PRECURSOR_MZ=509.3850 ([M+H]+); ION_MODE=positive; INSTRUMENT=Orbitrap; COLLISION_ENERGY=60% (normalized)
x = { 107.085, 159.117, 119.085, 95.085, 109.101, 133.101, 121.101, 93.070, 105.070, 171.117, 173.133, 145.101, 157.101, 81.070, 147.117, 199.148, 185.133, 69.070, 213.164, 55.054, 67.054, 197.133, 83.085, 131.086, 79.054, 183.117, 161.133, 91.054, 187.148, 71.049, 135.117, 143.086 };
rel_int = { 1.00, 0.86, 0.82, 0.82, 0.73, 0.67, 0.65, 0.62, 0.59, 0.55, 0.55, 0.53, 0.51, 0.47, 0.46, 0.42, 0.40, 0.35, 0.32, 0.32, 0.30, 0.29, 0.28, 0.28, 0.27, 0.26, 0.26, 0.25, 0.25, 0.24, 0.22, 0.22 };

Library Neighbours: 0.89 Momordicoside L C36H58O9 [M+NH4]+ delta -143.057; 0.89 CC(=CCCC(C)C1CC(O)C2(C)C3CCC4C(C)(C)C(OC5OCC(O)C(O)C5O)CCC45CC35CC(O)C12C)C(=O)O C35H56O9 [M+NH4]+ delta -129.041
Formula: C30H52O6
Fragments: 159.117 C12H15+, 133.101 C10H13+, 121.101 C9H13+, 119.085 C9H11+, 109.101 C8H13+, 107.085 C8H11+, 95.085 C7H11+, 93.070 C7H9+
Rdbe: 5
Np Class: Terpenoids / Triterpenoids / Lanostane, Tirucallane and Euphane triterpenoids
Smiles: CC(C)(O)C(O)CCC(CO)C1CCC2(C)C3=C(CC(O)C12C)C1(C)CC(O)C(O)C(C)(C)C1CC3
Name: Fasciculol C
Reported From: Hypholoma fasciculare, Hypholoma lateritium
